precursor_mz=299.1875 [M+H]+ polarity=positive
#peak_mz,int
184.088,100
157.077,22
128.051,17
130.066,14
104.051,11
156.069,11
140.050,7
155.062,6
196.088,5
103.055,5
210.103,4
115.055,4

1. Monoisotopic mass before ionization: 298.1794
2. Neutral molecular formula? C17H22N4O
3. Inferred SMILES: OCCNC1CCN(c2cc(-c3ccccc3)ncn2)CC1
4. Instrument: Bruker timsTOF Pro 2
5. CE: 60 eV
6. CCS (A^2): 178.1
